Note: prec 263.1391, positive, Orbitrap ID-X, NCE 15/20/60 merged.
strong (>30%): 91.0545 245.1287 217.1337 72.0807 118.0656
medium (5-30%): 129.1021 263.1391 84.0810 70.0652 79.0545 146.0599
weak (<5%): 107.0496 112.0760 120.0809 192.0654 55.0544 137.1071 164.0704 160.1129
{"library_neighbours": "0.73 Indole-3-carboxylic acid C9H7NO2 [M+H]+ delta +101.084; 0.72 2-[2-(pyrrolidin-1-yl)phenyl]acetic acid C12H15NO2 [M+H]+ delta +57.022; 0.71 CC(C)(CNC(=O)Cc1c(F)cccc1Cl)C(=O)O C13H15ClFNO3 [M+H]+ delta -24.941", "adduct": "[M+H]+", "formula": "C14H18N2O3", "precursor_ion": "C14H19N2O3+", "fragments": "245.1287 C14H17N2O2+; 217.1337 C13H17N2O+; 118.0656 C8H8N+; 91.0545 C7H7+; 72.0807 C4H10N+", "diagnostic_ions": "91.0545 = benzyl/tropylium; 70.0652 = pyrrolinium (proline/pyrrolidine immonium)", "smiles": "O=C(NCC(=O)N1CCCC1)C(O)c1ccccc1"}
